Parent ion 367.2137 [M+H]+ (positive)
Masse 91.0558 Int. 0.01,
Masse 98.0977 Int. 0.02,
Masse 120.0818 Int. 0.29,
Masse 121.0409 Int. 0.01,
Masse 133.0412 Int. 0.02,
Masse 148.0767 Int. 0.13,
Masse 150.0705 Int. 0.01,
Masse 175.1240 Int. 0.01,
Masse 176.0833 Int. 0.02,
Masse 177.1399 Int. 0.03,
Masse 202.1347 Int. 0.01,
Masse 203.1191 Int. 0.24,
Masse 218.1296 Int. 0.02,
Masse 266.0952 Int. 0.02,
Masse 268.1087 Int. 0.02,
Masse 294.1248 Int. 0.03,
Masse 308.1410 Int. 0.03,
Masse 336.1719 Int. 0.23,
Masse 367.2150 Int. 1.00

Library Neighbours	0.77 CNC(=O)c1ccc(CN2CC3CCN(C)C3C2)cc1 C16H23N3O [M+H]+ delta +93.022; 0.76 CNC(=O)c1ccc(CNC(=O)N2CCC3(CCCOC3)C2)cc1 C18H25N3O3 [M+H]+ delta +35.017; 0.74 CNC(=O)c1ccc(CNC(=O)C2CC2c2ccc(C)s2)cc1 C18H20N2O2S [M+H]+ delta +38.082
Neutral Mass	366.2056
Formula	C21H26N4O2
Fragments	336.1719 C20H22N3O2+, 203.1191 C12H15N2O+, 120.0818 C8H10N+
Smiles	CNC(=O)c1ccc(CNC(=O)c2ccc(N3CCC(C)CC3)nc2)cc1
Name	N-{[4-(methylcarbamoyl)phenyl]methyl}-6-(4-methylpiperidin-1-yl)pyridine-3-carboxamide
Instrument	Bruker timsTOF Pro 2
Collision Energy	stepped 20/40/60 eV
Ccs	186.9
